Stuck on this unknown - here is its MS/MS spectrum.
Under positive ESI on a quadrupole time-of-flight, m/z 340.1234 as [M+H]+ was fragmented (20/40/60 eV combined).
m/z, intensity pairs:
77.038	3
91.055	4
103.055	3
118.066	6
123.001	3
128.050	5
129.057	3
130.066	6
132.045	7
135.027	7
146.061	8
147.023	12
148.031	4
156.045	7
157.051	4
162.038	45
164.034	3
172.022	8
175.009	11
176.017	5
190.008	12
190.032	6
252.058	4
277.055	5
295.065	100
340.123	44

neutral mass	339.1154
neutral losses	C2H7N (dimethylamine or ethylamine) to 295.065
diagnostic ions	91.055 = benzyl/tropylium, 77.038 = phenyl
formula	C17H17N5OS
rdbe	12
smiles	CN(C)Cc1cccc(NC(=O)c2csc(-c3cnccn3)n2)c1
name	N-{3-[(dimethylamino)methyl]phenyl}-2-(pyrazin-2-yl)-1,3-thiazole-4-carboxamide
